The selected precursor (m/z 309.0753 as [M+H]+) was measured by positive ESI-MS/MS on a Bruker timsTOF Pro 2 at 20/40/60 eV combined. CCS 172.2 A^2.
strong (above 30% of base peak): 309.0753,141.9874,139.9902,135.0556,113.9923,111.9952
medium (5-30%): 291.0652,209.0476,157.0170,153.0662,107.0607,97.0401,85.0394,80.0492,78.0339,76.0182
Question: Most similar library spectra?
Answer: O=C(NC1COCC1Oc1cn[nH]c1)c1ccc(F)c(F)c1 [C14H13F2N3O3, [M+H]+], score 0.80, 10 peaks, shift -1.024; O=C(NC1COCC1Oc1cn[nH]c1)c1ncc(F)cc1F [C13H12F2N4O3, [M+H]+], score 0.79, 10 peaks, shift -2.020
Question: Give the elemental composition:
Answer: C13H13ClN4O3
Question: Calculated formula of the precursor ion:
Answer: C13H14ClN4O3+
Question: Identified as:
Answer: 5-chloro-N-[(3S,4S)-4-(1H-pyrazol-4-yloxy)oxolan-3-yl]pyridine-3-carboxamide
Question: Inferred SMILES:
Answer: c1(C(=O)NC2COCC2Oc2cn[nH]c2)cncc(Cl)c1
